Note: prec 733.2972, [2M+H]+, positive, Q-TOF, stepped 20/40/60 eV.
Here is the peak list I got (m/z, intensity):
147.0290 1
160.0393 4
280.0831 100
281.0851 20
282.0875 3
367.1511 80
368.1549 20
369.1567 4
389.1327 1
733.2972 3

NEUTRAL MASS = 366.1440
FORMULA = C18H18N6O3
PRECURSOR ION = C36H37N12O6+
GROUPS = amide; benzene ring; morpholine; pyrimidine
SMILES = Cc1ccc(NC(=O)c2nc3ncccn3n2)cc1C(=O)N1CCOCC1
